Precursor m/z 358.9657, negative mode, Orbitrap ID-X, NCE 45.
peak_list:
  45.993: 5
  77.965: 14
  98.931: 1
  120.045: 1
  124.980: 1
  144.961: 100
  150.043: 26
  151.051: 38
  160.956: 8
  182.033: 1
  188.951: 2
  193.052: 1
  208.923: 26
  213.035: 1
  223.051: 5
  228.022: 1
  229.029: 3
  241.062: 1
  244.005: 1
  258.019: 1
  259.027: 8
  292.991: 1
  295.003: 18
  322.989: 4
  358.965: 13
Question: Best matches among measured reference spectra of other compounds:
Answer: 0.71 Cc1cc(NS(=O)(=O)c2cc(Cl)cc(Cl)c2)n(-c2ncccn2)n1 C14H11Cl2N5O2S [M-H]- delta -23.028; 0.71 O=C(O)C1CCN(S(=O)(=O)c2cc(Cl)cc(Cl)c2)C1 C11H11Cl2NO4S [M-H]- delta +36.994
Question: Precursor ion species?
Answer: [M-H]-
Question: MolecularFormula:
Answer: C13H10Cl2N2O4S
Question: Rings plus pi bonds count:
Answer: 9
Question: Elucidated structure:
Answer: Cc1cc([N+](=O)[O-])ccc1NS(=O)(=O)c1cc(Cl)ccc1Cl
